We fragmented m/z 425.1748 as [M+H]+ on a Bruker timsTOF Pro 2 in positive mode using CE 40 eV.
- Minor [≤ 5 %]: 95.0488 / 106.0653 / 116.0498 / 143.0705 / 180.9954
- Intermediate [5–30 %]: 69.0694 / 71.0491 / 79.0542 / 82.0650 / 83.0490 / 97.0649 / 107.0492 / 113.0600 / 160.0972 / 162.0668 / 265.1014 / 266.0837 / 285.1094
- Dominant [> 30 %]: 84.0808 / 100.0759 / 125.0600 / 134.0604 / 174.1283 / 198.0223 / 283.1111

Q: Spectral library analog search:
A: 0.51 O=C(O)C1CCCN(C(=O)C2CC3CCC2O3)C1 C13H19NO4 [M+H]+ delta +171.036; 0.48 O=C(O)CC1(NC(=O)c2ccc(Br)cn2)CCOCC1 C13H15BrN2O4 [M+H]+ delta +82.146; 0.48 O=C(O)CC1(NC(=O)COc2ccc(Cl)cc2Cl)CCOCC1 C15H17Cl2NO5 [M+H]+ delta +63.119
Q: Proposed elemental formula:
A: C20H28N2O6S
Q: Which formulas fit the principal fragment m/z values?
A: 283.1111 C13H19N2O3S+, 174.1283 C12H16N+, 84.0808 C5H10N+
Q: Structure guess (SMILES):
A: C1CC(CC(=O)O)(NC(=O)Cc2ccc(S(=O)(=O)N3CCCCC3)cc2)CCO1
